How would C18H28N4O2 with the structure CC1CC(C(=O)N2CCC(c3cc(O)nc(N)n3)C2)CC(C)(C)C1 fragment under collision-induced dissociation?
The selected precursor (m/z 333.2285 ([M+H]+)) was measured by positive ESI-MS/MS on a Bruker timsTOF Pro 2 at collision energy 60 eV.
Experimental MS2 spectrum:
{69.0700 30 C5H9+ | 80.0494 4 C5H6N+ | 83.0857 18 C6H11+ | 108.0447 17 C6H6NO+ | 110.0606 65 C6H8NO+ | 150.0668 5 C7H8N3O+ | 152.0824 100 C7H10N3O+ | 181.1088 3 C8H13N4O+}
Ion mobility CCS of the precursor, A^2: 184.8
